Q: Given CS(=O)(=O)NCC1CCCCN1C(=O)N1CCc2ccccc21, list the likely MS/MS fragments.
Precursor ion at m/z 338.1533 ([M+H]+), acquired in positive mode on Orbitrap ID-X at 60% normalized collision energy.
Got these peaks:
MZ:91.055 | y:5
MZ:96.081 | y:7
MZ:113.108 | y:3
MZ:118.066 | y:21
MZ:120.081 | y:48
MZ:128.050 | y:53
MZ:141.103 | y:94
MZ:146.061 | y:100
